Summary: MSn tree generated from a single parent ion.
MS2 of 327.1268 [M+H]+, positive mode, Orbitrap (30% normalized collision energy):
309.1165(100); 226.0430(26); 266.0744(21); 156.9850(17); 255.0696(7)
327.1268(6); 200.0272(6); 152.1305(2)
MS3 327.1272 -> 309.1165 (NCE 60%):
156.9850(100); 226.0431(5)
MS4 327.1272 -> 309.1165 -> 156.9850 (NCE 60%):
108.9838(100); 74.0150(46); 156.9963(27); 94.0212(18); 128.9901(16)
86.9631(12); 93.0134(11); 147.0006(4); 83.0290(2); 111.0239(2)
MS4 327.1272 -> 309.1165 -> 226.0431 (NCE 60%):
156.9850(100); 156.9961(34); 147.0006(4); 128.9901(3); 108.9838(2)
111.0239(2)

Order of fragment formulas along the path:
C16H21ClFN2O2+ -(H2O)-> C16H19ClFN2O+ -(C9H16N2)-> C7H3ClFO+
C16H21ClFN2O2+ -(H2O)-> C16H19ClFN2O+ -(C5H9N)-> C11H10ClFNO+
formula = C16H20ClFN2O2
smiles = O=C(c1c(F)cccc1Cl)N1CCN(CC(O)C2CC2)CC1
